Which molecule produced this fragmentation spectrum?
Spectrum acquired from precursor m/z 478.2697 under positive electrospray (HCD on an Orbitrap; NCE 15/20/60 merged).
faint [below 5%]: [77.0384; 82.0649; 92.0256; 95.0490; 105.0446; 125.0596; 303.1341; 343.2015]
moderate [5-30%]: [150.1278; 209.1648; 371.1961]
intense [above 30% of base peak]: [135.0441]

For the [M+H]+ case the neutral comes to 478.2697 - 1.0073 = 477.2624 Da.
The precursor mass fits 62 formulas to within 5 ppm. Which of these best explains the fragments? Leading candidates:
C28H35N3O4 -0.7 ppm, 100%
C23H36ClN7O2 +1.1 ppm, 100%
C22H36N7O3P +1.5 ppm, 100%
Coverage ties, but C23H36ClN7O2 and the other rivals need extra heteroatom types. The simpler C28H35N3O4 is right (-0.7 ppm; RDBE 13).
Main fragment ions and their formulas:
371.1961 C21H27N2O4+, loss of C7H9N
343.2015 C20H27N2O3+, loss of C8H9NO
209.1648 C12H21N2O+, loss of C16H15NO3
135.0441 C8H7O2+, loss of C20H29N3O2; methylenedioxybenzyl or methoxybenzoyl
95.0490 C6H7O+, loss of C22H29N3O3
Matched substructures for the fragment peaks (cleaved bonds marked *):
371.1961 *C(=O)C1(N(C(=O)c2ccc(OC)cc2)C2CCCC2)CCN(C(C)=O)CC1
343.2015 *C1(N(C(=O)c2ccc(OC)cc2)C2CCCC2)CCN(C(C)=O)CC1
209.1648 *N(C1CCCC1)C1(*)CCN(C(C)=O)CC1
135.0441 *C(=O)c1ccc(OC)cc1
The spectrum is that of 1-ACETYL-N-BENZYL-4-(N-CYCLOPENTYL4-METHOXYBENZAMIDO)PIPERIDINE-4-CARBOXAMIDE, C28H35N3O4, SMILES COc1ccc(C(=O)N(C2CCCC2)C2(C(=O)NCc3ccccc3)CCN(C(C)=O)CC2)cc1.
Chemical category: Benzoic acids and derivatives
